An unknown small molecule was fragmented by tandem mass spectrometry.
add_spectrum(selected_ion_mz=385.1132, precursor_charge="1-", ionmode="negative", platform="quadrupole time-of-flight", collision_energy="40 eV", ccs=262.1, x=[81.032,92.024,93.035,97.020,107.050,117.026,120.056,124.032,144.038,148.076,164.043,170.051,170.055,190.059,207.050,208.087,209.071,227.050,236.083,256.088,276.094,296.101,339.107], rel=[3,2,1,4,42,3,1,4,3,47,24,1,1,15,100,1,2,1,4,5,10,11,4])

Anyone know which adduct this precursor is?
[M+HCOO]-
Give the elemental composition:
C15H15F3N4O2
Inferred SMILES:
O=C(Nc1cnn(CC(F)(F)F)c1)NC1COc2ccccc2C1
